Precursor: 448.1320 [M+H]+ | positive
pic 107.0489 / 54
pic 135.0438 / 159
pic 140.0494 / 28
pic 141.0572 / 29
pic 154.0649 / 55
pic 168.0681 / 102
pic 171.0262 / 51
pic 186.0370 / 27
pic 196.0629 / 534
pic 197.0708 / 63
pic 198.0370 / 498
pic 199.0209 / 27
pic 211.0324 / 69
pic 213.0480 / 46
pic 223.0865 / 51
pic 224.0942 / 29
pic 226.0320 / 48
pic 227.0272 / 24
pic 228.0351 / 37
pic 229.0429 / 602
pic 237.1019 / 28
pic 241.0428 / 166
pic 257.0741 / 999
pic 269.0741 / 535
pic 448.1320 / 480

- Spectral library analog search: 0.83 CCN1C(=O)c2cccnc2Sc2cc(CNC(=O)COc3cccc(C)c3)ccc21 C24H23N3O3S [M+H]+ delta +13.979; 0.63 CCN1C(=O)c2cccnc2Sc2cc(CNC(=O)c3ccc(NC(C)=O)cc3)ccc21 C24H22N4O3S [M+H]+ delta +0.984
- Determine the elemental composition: C24H21N3O4S
- Rings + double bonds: 16
- Structure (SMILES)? CCN1C(=O)c2cccnc2Sc2cc(CNC(=O)C3COc4ccccc4O3)ccc21
- Which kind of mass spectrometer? Orbitrap ID-X, MSn scans merged into one pseudo-MS2
- Which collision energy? NCE 20/30/40/60 merged
